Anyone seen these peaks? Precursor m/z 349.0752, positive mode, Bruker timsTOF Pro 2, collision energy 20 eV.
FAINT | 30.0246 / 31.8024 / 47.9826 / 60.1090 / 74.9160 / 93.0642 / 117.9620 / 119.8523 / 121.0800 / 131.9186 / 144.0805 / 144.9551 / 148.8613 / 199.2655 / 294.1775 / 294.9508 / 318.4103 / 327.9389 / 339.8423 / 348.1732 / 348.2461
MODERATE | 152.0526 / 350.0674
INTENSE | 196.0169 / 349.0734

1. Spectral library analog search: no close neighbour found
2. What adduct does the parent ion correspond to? [M+H]+
3. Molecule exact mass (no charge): 348.0677
4. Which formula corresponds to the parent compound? C17H14ClFN2O3
5. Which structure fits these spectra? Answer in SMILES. CC(=O)Nc1ccc(Cl)c(C(=O)N2CCOc3ccc(F)cc32)c1
6. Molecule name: N-[4-chloro-3-(6-fluoro-3,4-dihydro-2H-1,4-benzoxazine-4-carbonyl)phenyl]acetamide
